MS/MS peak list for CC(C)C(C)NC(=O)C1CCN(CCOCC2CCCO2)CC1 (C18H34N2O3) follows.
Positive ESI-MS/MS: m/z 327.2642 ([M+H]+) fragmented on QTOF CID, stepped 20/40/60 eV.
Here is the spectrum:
- high (30-100%): 240.160 / 327.265
- mid (5-30%): 110.097 / 112.076 / 137.108 / 138.092 / 212.165 / 225.197
Ion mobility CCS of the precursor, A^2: 182.3
